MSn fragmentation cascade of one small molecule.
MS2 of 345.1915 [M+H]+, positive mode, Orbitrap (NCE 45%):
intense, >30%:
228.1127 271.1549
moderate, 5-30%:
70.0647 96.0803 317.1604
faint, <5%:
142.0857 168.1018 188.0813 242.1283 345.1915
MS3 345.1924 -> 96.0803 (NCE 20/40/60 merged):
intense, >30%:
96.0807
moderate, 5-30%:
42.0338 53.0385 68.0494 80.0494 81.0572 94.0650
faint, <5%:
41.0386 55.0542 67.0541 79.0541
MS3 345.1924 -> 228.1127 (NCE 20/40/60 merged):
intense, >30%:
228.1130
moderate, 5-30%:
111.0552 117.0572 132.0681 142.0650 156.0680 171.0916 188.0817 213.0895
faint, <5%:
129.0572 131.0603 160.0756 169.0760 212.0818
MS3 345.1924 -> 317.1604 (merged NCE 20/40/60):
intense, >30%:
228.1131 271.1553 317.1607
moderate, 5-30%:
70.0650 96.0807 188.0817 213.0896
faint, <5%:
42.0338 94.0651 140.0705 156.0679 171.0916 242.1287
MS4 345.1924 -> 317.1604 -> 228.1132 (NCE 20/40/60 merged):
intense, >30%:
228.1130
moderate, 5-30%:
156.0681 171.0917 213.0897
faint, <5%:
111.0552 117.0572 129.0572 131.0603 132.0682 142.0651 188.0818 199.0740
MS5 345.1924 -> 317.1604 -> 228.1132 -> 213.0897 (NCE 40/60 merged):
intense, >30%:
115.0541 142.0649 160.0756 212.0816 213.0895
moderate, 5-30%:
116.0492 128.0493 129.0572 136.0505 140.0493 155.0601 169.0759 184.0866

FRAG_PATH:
C18H25N4O3+ -(C12H15N3O3)-> C6H10N+
C18H25N4O3+ -(C5H11NO2)-> C13H14N3O+
C18H25N4O3+ -(C2H4)-> C16H21N4O3+ -(C3H7NO2)-> C13H14N3O+ -(CH3)-> C12H11N3O+
FORMULA: C18H24N4O3
SMILES: CCOC(=O)CN1CCC(c2nn(C)c(=O)n2-c2ccccc2)CC1
